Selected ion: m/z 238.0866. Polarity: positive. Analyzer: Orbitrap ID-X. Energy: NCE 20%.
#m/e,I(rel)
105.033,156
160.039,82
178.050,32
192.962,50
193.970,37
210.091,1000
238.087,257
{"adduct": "[M+H-H2O]+", "neutral_mass": "255.0895", "candidate_formulas": "C7H15ClFN5O2 (+0.2 ppm), C8H13N7OS (-1.3 ppm), C15H13NO3 (+1.4 ppm), C9H19Cl2N3O (-2.5 ppm); 11 CHNOPSFCl formulas within 5 ppm", "formula": "C15H13NO3", "class": "Benzophenones", "groups": "carboxylic acid, ketone, aniline nitrogen, benzene ring", "smiles": "Nc1c(CC(=O)O)cccc1C(=O)c1ccccc1", "name": "Amfenac"}
